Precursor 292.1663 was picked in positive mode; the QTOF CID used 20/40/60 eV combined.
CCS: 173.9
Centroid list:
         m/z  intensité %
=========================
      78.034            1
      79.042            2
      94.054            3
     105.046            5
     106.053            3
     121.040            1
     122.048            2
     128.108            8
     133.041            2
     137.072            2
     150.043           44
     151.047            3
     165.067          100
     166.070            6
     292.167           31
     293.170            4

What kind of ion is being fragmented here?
[M+H]+
Calculate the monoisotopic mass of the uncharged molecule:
291.1583
Formula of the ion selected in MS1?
C15H22N3O3+
Seeing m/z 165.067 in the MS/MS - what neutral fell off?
C7H13NO
What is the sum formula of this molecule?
C15H21N3O3
2D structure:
COc1ncc(C)cc1NC(=O)N1CCOC2CCCC21
